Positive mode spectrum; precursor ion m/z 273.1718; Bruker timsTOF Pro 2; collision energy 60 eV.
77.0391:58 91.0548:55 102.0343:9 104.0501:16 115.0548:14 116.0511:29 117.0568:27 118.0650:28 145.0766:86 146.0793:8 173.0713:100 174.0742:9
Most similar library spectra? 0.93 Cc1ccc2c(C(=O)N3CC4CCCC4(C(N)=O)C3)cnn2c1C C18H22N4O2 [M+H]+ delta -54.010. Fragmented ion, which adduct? [M+H]+. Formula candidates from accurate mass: C15H20N4O (+3.0 ppm), C9H22F2N4O3 (-5.4 ppm), C8H17FN10 (+8.7 ppm); 11 CHNOPSFCl formulas within 10 ppm. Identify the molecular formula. C15H20N4O. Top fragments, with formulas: 173.0713 C10H9N2O+; 145.0766 C9H9N2+; 116.0511 C8H6N+. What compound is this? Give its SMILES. Cc1ccc2c(C(=O)N3CCCC(N)C3)cnn2c1C.
